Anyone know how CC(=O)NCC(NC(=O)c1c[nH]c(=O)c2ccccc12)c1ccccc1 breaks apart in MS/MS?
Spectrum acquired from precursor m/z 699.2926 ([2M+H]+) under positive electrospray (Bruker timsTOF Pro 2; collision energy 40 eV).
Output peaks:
350.1512 (19), 179.1187 (100), 172.0396 (8), 162.0917 (41), 161.1084 (19), 120.0806 (8)
